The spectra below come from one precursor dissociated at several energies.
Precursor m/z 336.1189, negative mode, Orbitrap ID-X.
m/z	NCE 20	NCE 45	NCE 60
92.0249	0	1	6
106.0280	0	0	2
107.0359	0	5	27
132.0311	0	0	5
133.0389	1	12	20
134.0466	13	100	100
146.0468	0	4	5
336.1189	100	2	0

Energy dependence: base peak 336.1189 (C14H13F3N7-) at low CE -> 134.0466 (C5H4N5-) at high CE.
Q: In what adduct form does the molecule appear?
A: [M-H]-
Q: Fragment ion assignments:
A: 134.0466 C5H4N5-; 133.0389 C5H3N5-
Q: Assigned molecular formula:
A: C14H14F3N7
Q: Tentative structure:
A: FC(F)(F)c1nc(CNc2ncnc3nc[nH]c23)c2n1CCCC2
